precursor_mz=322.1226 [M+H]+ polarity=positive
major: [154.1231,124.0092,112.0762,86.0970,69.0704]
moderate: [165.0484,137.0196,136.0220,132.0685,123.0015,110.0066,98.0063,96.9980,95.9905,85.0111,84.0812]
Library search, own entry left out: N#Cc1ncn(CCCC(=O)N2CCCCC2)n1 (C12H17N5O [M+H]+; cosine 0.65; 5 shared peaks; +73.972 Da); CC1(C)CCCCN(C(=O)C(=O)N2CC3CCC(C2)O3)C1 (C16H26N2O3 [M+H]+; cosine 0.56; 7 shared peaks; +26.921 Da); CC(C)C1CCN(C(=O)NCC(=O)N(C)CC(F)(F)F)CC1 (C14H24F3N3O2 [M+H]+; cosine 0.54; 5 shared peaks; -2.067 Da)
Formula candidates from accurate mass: C10H22F3N3OS2 (-1.0 ppm), C15H17ClFN5 (-1.0 ppm), C15H19N3O3S (+1.9 ppm), C13H21FNO5P (+3.7 ppm), C11H18F2N5O2P (-4.0 ppm); 51 CHNOPSFCl formulas within 10 ppm
Neutral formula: C15H19N3O3S
What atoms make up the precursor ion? C15H20N3O3S+
Annotated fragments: 154.1231 C9H16NO+; 124.0092 C5H4N2S+; 112.0762 C6H10NO+
What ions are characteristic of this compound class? 84.0812 = tetrahydropyridinium (piperidine type)
What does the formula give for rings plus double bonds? 8
Structure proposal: O=C(CCCn1c(-c2cccs2)noc1=O)N1CCCCC1
Instrument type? Bruker timsTOF Pro 2
Which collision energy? 60 eV
Collision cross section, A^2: 173.7
